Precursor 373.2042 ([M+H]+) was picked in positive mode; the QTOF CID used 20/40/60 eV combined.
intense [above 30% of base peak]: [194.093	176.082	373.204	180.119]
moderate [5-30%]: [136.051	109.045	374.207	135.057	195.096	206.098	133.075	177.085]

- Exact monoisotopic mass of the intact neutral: 372.1962
- Which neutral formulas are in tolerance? C20H25FN4O2 (+2.1 ppm), C12H24N10O4 (-3.4 ppm), C18H35Cl2FO2 (-7.8 ppm), C14H30ClFN4O4 (+8.0 ppm), C20H30F2O2S (+9.3 ppm); 63 CHNOPSFCl formulas within 10 ppm
- Formula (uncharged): C20H25FN4O2
- Product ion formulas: 194.093 C9H12N3O2+, 180.119 C11H15FN+, 109.045 C7H6F+
- Which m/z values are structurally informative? 109.045 = fluorobenzyl
- Rings/DBs: 10
- Structure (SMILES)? Cn1nc(C2CCCO2)cc1NC(=O)N1CCCC1Cc1cccc(F)c1
